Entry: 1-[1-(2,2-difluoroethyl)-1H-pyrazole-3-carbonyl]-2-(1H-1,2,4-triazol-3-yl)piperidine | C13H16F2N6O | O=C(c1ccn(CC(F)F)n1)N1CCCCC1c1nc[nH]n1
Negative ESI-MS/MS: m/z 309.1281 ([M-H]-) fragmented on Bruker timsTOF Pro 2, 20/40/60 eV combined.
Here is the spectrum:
minor, 0-5%	117.046 132.056 134.035
moderate, 5-30%	91.031 134.073
major, 30-100%	269.115 289.121
CCS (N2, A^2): 175.7
